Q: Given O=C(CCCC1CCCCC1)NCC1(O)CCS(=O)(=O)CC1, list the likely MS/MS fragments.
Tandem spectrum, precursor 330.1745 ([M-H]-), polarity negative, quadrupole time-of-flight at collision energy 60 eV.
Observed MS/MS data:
63.9631 100
85.0645 11
86.0613 3
92.9996 14
149.0947 8
168.1367 37
